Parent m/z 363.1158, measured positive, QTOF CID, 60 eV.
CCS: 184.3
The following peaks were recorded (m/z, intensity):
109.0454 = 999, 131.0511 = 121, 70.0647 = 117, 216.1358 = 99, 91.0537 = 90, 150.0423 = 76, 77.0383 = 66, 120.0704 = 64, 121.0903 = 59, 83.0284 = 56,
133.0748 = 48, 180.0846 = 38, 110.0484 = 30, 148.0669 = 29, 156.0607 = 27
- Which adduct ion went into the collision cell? [M+Na]+
- Label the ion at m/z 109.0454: C7H6F+
- Going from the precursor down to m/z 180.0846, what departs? C6H7FNNaO3
- Which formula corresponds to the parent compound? C16H21FN2O3S
- Rings/DBs: 7
- Please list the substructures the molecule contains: sulfonamide, benzene ring, aryl fluoride
- Canonical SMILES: CCCCN(Cc1ccccc1F)S(=O)(=O)Cc1cc(C)on1
- Any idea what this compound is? N-butyl-N-[(2-fluorophenyl)methyl]-1-(5-methyl-1,2-oxazol-3-yl)methanesulfonamide
